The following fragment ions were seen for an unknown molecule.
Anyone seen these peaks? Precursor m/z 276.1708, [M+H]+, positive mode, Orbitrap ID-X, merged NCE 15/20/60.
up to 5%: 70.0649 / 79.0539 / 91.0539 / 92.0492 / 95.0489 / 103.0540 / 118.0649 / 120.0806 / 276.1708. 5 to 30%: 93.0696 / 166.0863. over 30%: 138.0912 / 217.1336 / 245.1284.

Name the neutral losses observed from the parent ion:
CH5N (methylamine) to 245.1284
So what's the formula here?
C15H21N3O2
Which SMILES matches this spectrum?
CNC(=O)C1CCCN1C(=O)c1ccc(C(C)C)cn1
